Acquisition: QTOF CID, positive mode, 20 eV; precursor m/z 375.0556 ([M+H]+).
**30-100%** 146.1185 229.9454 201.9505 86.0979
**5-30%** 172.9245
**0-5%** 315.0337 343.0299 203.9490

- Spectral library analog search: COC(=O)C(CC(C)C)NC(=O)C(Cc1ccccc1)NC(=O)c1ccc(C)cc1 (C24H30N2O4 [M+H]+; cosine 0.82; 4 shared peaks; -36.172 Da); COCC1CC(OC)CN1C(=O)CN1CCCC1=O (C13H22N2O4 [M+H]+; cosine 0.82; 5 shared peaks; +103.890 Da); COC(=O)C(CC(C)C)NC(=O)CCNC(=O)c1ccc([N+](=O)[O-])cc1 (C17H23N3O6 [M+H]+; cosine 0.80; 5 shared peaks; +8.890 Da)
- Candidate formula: C14H19BrN2O5
- Motif-indicating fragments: 86.0979 = leucine/isoleucine immonium
- functional_groups: ester, amide, methoxy, furan, aryl bromide
- Output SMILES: O(C)C(=O)C(CC(C)C)NC(=O)CNC(=O)c1ccc(Br)o1
